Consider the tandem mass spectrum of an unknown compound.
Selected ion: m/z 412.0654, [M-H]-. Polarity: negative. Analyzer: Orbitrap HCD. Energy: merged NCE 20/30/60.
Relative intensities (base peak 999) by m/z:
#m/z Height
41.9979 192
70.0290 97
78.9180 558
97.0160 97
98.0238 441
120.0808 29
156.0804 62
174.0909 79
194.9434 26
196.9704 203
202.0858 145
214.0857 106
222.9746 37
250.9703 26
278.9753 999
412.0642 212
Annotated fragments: 278.9753 C11H8BrN2O2-; 98.0238 C4H4NO2-; 78.9180 Br-
Chemical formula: C20H20BrN3O2
Any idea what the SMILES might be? Cc1ccc(N2CC(C(=O)NN=Cc3ccc(Br)cc3)CC2=O)c(C)c1
